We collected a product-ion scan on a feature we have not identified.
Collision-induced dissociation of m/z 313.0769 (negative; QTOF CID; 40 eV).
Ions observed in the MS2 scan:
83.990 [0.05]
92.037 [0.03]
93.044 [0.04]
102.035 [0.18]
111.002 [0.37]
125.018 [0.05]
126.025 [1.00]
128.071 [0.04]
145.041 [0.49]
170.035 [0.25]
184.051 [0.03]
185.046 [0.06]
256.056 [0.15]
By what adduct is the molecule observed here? [M-H]-
So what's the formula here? C15H14N4O2S
Give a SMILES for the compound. CCc1cnc(NC(=O)c2ccccc2-c2nnc(C)o2)s1
